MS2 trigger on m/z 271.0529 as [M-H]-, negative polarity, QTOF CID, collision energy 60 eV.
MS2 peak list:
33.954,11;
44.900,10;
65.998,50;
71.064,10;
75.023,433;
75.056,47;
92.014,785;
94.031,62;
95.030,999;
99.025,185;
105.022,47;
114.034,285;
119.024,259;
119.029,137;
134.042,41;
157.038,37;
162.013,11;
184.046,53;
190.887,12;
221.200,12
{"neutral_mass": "272.0597", "precursor_ion": "C14H8FN2O3-", "fragments": "114.034 C8H4N-; 95.030 C6H4F-; 92.014 C5H2NO-; 75.023 C6H3-; 65.998 C3NO-", "formula": "C14H9FN2O3", "rdbe": "11", "groups": "amide, benzene ring, furan, aryl fluoride", "smiles": "O=C(Nc1cc(-c2ccccc2F)no1)c1ccoc1", "name": "N-[3-(2-fluorophenyl)-1,2-oxazol-5-yl]furan-3-carboxamide"}
